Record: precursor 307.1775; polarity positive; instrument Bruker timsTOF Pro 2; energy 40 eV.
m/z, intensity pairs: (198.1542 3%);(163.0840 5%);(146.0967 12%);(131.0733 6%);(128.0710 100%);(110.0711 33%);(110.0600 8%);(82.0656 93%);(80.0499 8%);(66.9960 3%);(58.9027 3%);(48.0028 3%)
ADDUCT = [M+H]+
NEUTRAL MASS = 306.1692
PRECURSOR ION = C15H23N4O3+
FRAGMENTS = 128.0710 C6H10NO2+; 110.0711 C5H8N3+; 82.0656 C5H8N+
FORMULA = C15H22N4O3
RDBE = 7
GROUPS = carboxylic acid; amide
SMILES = CC(C)C(=O)NC1CC(C(=O)O)CC1n1cc(C2CC2)nn1
NAME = (3S,4R)-3-(4-cyclopropyl-1H-1,2,3-triazol-1-yl)-4-(2-methylpropanamido)cyclopentane-1-carboxylic acid
